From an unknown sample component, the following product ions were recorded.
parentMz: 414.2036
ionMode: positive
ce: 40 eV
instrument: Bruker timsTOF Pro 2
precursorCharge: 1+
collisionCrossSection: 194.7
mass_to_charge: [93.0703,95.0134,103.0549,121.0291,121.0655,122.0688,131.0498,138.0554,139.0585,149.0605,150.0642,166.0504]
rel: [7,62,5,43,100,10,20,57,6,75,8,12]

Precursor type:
[M+H]+
Neutral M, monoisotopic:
413.1951
PRECURSOR_FORMULA:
C22H28N3O5+
Product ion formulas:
166.0504 C8H8NO3+; 149.0605 C9H9O2+; 138.0554 C7H8NO2+; 131.0498 C9H7O+; 121.0655 C8H9O+; 121.0291 C7H5O2+; 95.0134 C5H3O2+; 93.0703 C7H9+
State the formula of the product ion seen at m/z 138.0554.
C7H8NO2+
Mass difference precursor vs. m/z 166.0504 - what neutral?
C14H20N2O2
Which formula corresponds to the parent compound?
C22H27N3O5
Number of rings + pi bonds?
11
Which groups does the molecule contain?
amide, benzene ring, piperidine, furan
Structure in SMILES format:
CCOc1ccccc1C(=O)N1CCC(NC(=O)CN(C)C(=O)c2ccco2)CC1
